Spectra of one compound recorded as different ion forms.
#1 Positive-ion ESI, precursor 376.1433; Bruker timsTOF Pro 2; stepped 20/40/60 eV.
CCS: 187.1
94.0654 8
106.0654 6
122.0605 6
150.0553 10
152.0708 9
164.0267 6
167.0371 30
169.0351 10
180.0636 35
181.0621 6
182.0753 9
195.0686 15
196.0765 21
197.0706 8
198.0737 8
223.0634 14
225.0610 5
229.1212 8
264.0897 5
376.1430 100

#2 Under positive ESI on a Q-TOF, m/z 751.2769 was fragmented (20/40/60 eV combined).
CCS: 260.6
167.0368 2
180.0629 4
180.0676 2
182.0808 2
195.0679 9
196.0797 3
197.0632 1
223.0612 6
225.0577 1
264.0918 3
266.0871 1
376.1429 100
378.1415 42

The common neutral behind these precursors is 375.1360 from 376.1433 as [M+H]+; 375.1348 from 751.2769 as [2M+H]+.
Based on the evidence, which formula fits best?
C19H22ClN3O3
Exercise: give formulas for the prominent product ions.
from the [M+H]+ precursor, 223.0634 C11H12ClN2O+, 195.0686 C10H12ClN2+, 167.0371 C8H8ClN2+, 152.0708 C8H10NO2+, 150.0553 C8H8NO2+
Structure, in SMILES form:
CN1CCCN(C(=O)c2coc(C3CCOCC3)n2)c2cc(Cl)ccc21
